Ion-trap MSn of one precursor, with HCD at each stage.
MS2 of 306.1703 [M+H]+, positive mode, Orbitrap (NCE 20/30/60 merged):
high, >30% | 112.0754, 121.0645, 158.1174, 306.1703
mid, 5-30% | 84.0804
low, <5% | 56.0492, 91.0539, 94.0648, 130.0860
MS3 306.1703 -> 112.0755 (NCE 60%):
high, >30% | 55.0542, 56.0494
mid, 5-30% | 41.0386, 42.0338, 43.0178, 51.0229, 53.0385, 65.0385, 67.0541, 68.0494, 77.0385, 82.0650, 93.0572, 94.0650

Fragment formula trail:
C17H24NO4+ -(C11H14O3)-> C6H10NO+
Formula	C17H23NO4
Smiles	CCOC(=O)C1CCN(C(=O)Cc2ccc(OC)cc2)CC1
